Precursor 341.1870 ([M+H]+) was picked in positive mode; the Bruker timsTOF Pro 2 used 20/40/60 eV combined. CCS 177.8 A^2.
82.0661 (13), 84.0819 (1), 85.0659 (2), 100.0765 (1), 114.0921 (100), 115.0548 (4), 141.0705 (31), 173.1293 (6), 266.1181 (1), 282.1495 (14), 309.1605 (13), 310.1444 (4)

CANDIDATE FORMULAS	C12H26ClFN6O2 (+2.2 ppm), C20H24N2O3 (+3.0 ppm), C10H22F6N6 (-3.8 ppm), C13H21FN8O2 (+7.6 ppm), C17H26ClFN4 (-9.6 ppm); 41 CHNOPSFCl formulas within 10 ppm
FORMULA	C20H24N2O3
SMILES	CNC(=O)C1(COC)CCCN1C(=O)Cc1cccc2ccccc12
